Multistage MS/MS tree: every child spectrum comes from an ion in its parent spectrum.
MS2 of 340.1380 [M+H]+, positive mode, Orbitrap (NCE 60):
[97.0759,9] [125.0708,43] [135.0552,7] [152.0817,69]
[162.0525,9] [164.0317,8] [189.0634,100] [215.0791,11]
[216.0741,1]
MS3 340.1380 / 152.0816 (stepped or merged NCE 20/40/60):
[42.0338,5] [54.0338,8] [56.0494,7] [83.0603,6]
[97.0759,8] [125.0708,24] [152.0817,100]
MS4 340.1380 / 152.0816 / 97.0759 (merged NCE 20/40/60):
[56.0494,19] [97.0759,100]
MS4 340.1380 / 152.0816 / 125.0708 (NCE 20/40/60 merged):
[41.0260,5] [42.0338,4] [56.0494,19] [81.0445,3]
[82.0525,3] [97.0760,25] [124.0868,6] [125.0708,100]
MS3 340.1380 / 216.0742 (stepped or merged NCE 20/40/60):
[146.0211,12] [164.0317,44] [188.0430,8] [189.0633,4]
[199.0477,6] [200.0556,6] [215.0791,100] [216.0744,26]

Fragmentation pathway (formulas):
C15H17F3N5O+, minus C8H7F3N2 gives C7H10N3O+, minus C2HNO gives C5H9N2+
C15H17F3N5O+, minus C8H7F3N2 gives C7H10N3O+, minus CHN gives C6H9N2O+
C15H17F3N5O+, minus C6H8N2O gives C9H9F3N3+
{"formula": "C15H16F3N5O", "name": "1-methyl-3-{4-[5-(trifluoromethyl)pyridin-2-yl]piperazin-1-yl}-1,2-dihydropyrazin-2-one", "smiles": "Cn1ccnc(N2CCN(c3ccc(C(F)(F)F)cn3)CC2)c1=O"}
